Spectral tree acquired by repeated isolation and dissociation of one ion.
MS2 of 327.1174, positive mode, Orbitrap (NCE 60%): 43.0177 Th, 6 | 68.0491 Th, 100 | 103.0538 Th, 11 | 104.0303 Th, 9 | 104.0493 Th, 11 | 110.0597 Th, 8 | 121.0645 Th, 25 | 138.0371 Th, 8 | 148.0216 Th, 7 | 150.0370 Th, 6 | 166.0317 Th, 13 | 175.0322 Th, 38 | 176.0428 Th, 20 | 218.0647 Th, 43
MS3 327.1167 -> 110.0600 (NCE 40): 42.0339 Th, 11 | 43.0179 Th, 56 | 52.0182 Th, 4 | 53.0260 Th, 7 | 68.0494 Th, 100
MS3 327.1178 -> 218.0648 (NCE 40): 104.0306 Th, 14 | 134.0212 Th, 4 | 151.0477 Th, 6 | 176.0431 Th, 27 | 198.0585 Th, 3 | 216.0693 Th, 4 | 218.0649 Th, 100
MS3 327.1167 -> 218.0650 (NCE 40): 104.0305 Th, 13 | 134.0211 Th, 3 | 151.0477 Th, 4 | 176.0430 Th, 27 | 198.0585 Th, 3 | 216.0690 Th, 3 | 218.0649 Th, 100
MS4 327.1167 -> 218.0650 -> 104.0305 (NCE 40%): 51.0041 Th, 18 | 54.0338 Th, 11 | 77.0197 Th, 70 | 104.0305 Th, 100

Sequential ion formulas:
C13H14F3N6O+ -(C7H6F3N5)-> C6H8NO+
C13H14F3N6O+ -(C6H7NO)-> C7H7F3N5+
C13H14F3N6O+ -(C6H7NO)-> C7H7F3N5+
How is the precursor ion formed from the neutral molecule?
[M+H]+
Neutral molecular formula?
C13H13F3N6O
Assigned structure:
Cc1noc(C)c1CN(C)c1cc(C(F)(F)F)nc2ncnn12
